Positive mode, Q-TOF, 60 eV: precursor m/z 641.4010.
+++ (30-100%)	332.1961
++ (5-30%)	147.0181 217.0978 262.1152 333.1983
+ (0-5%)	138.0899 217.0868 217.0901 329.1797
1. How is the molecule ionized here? [2M+Na]+
2. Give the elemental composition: C16H27N3O3
3. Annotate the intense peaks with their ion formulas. 217.0978 C12H13N2O2+; 147.0181 C7H3N2O2+
4. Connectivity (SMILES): CCC(CC)c1cc(CNC(=O)N2CCOCC2CC)on1
